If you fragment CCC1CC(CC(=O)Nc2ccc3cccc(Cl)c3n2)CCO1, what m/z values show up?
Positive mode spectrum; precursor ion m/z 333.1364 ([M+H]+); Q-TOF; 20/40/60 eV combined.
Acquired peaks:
# Tall (>30%)
179.0376 [C9H8ClN2+], 333.1371 [C18H22ClN2O2+]
# Medium (5-30%)
95.0858 [C7H11+], 162.0110 [C9H5ClN+]
# Short (<5%)
143.0608 [C9H7N2+], 155.1073 [C9H15O2+]
Collision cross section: 182.4
